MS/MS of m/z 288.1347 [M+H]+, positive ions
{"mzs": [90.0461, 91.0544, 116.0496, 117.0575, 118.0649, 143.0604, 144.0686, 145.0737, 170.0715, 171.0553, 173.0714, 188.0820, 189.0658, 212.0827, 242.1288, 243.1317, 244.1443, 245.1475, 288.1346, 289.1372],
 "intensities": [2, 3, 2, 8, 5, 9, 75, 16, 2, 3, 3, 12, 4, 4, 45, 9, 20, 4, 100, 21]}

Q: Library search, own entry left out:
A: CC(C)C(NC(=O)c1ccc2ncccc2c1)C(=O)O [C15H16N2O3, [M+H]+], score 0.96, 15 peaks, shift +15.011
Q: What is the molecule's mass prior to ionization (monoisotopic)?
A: 287.1270
Q: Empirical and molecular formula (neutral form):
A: C15H17N3O3
Q: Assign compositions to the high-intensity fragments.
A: 244.1443 C14H18N3O+, 242.1288 C14H16N3O+, 212.0827 C12H10N3O+, 188.0820 C10H10N3O+, 171.0553 C10H7N2O+, 144.0686 C9H8N2+, 143.0604 C9H7N2+
Q: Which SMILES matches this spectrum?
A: C(=O)(O)C(NC(=O)c1ccc(-n2ccnc2)cc1)C(C)C
Q: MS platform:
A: Bruker timsTOF Pro 2
Q: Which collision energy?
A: stepped 20/40/60 eV
Q: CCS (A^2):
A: 179.6
